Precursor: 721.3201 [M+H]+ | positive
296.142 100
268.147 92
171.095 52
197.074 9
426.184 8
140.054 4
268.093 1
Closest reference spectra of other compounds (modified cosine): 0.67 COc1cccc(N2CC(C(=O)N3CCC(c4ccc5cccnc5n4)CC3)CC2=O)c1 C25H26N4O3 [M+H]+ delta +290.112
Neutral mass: 720.3128
Which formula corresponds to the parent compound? C37H48N6O5S2
Determine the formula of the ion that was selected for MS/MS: C37H49N6O5S2+
Fragmentation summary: 296.142 C14H22N3O2S+; 268.147 C13H22N3OS+; 197.074 C9H13N2OS+; 171.095 C8H15N2S+; 140.054 C7H10NS+
To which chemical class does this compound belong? Organic acids and derivatives > Carboxylic acids and derivatives > Amino acids, peptides, and analogues
Notes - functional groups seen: amide; alcohol; urea; carbamate; benzene ring; thiazole
In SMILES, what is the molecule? CC(C)c1nc(CN(C)C(=O)NC(C(=O)NC(Cc2ccccc2)CC(O)C(Cc2ccccc2)NC(=O)OCc2cncs2)C(C)C)cs1
What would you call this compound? ritonavir
MS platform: Orbitrap ID-X
Energy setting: NCE 20
